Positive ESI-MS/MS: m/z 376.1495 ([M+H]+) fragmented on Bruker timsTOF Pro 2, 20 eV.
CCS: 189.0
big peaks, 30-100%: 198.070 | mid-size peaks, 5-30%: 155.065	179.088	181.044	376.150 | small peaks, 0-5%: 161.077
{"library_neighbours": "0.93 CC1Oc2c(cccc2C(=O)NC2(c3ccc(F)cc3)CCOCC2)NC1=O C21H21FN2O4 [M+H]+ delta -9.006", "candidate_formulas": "C19H22FN3O2S (+1.5 ppm), C9H20F3N9O2S (+2.5 ppm), C16H20F3N3O4 (+4.4 ppm), C14H25N5O3S2 (+6.2 ppm), C15H28ClF2NO3S (-6.5 ppm); 97 CHNOPSFCl formulas within 10 ppm", "formula": "C19H22FN3O2S", "fragments": "179.088 C11H12FO+", "smiles": "O=C(Nc1nc2c(s1)CCCC2)NC1(c2cccc(F)c2)CCOCC1"}
